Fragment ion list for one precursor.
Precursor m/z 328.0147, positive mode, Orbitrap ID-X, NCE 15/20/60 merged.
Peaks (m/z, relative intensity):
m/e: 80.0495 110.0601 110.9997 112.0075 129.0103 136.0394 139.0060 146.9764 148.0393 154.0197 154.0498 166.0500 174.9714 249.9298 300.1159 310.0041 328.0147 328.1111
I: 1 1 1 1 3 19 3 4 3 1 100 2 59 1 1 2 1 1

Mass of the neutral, [M+H]+ basis: 328.0147 - 1.0073 = 327.0074 Da
Note: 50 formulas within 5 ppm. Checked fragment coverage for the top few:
C10H12ClFNO6P -0.2 ppm, 98%
C8H8F2N3O7P +1.9 ppm, 99%
C14H11Cl2NO4 +2.8 ppm, 97%
Tied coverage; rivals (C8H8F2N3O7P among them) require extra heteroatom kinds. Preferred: C14H11Cl2NO4, +2.8 ppm, RDBE 9.
Interpretation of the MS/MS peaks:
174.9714 C7H5Cl2O+, loss of C7H7NO3
154.0498 C7H8NO3+, loss of C7H4Cl2O
146.9764 C6H5Cl2+, loss of C8H7NO4
136.0394 C7H6NO2+, loss of C7H6Cl2O2
129.0103 C6H6ClO+, loss of C8H6ClNO3
For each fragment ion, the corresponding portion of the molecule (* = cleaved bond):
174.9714 *Cc1cc(Cl)cc(Cl)c1O
154.0498 *Nc1ccc(C(=O)O)c(O)c1
146.9764 *c1cc(Cl)cc(Cl)c1*
Formula C14H11Cl2NO4 - structure O=C(O)c1ccc(NCc2cc(Cl)cc(Cl)c2O)cc1O.
